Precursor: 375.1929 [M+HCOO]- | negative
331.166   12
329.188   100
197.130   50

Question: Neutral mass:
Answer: 330.1943
Question: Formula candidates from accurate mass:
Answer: C10H28FN6O3P (+0.7 ppm), C19H26N2O3 (+1.1 ppm), C13H27N6O2P (+4.2 ppm); 26 CHNOPSFCl formulas within 10 ppm
Question: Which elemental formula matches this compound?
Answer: C19H26N2O3
Question: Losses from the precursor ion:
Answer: CH2O2 (formic acid from the adduct) to 329.188
Question: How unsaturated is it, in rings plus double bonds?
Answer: 8
Question: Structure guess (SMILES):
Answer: Cc1ccc(CC(=O)N2CCC(C3OCCC3C(N)=O)CC2)cc1
Question: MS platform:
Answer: Bruker timsTOF Pro 2
Question: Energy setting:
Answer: stepped 20/40/60 eV
Question: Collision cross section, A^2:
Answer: 193.9
